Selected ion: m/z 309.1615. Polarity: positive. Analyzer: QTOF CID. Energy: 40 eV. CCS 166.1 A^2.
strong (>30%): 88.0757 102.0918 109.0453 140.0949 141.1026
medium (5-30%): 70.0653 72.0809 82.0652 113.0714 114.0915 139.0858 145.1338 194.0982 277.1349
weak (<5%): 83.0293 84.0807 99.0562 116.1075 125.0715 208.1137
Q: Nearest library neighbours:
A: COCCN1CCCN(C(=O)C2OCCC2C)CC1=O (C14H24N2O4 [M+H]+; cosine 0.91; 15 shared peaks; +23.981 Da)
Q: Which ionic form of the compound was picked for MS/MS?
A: [M+H]+
Q: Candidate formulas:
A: C16H21FN2O3 (+2.0 ppm), C11H22ClFN6O (+4.7 ppm), C14H18F2N6 (-6.1 ppm), C9H18F2N8O2 (+7.0 ppm); 27 CHNOPSFCl formulas within 10 ppm
Q: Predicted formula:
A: C16H21FN2O3
Q: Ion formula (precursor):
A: C16H22FN2O3+
Q: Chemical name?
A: 4-[2-(4-fluorophenyl)acetyl]-1-(2-methoxyethyl)-1,4-diazepan-2-one
Q: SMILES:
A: COCCN1CCCN(C(=O)Cc2ccc(F)cc2)CC1=O
